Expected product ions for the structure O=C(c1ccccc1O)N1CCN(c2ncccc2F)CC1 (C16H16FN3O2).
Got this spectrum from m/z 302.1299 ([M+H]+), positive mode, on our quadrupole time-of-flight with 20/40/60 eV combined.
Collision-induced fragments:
mz	abundance [%]	Ion
65.0390	4	C5H5+
93.0341	15
96.0251	5	C5H3FN+
112.0562	6
113.0516	4	C5H6FN2+
119.0611	4
121.0292	97	C7H5O2+
139.0673	71	C7H8FN2+
182.1096	100	C9H13FN3+
302.1302	16	C16H17FN3O2+
CCS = 160.6
